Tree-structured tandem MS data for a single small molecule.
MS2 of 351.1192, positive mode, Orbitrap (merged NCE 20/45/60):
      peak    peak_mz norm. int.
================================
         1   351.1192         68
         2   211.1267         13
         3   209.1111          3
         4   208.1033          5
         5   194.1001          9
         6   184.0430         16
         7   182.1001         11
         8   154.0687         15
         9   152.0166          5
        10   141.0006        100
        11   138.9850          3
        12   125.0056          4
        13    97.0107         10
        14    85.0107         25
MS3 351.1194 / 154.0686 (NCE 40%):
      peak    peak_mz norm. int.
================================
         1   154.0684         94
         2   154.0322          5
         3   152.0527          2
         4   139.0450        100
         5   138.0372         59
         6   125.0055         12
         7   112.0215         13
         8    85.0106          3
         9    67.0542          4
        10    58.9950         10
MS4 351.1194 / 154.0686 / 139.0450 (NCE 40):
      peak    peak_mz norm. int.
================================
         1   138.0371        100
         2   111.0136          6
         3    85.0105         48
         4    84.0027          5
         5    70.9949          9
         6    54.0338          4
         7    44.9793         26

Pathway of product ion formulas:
C17H23N2O2S2+, minus C9H11NO2S gives C8H12NS+, minus CH3 gives C7H9NS+
Identify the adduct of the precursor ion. [M+H]+
So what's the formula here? C17H22N2O2S2
Give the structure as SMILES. s1cc(C(C)C)nc1C1CCCN(Cc2ccsc2C(=O)O)C1
Identify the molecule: 3-({3-[4-(propan-2-yl)-1,3-thiazol-2-yl]piperidin-1-yl}methyl)thiophene-2-carboxylic acid
